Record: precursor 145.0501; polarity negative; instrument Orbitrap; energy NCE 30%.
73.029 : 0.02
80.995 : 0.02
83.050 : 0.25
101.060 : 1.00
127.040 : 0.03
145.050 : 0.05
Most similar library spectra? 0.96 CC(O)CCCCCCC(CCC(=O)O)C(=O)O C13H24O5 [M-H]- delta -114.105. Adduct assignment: [M-H]-. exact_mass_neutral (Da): 146.0579. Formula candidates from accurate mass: C6H10O4 (-3.6 ppm). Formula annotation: C6H10O4. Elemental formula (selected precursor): C6H9O4-. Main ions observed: 127.040 C6H7O3-; 101.060 C5H9O2-; 83.050 C5H7O-. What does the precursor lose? H2O (water) to 127.040, CO2 (carbon dioxide) to 101.060. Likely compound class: Fatty acids and conjugates. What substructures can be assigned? carboxylic acid. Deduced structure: CC(CCC(=O)O)C(=O)O. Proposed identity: 2-METHYLGLUTARIC ACID.
